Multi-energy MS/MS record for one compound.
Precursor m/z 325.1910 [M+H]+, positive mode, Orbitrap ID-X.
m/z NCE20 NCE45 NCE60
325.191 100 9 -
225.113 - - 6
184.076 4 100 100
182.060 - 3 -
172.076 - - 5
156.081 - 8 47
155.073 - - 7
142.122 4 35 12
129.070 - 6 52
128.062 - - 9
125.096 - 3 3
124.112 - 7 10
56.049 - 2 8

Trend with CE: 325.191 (C20H25N2O2+) dominant early, 184.076 (C12H10NO+) dominant late.
1. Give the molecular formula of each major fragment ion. 184.076 C12H10NO+, 156.081 C11H10N+, 142.122 C8H16NO+, 124.112 C8H14N+
2. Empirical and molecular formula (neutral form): C20H24N2O2
3. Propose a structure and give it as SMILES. CCC1(CO)CCN(C(=O)c2cncc(-c3ccccc3)c2)CC1
4. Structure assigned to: [4-ethyl-1-(5-phenylpyridine-3-carbonyl)piperidin-4-yl]methanol
